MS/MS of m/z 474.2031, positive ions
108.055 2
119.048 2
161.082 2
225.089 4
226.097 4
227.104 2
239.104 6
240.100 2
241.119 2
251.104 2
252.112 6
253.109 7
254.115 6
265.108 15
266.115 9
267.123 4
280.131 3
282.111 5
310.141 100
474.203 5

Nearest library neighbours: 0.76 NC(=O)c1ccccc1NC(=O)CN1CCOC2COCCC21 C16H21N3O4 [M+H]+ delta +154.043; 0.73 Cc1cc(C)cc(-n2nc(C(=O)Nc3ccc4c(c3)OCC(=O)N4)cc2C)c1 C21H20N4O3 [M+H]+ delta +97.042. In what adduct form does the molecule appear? [M+H]+. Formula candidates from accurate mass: C20H27N9O3S (+0.1 ppm), C26H32ClNO5 (-2.3 ppm), C22H28ClF4N5 (-2.4 ppm); 106 CHNOPSFCl formulas within 5 ppm. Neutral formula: C20H27N9O3S. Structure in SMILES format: CS(=O)(=O)N1CCN(Cc2cn3cc(-c4cnc(N)nc4)nc(N4CCOCC4)c3n2)CC1. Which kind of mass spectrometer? Orbitrap ID-X. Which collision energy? NCE 20/30/60 merged.
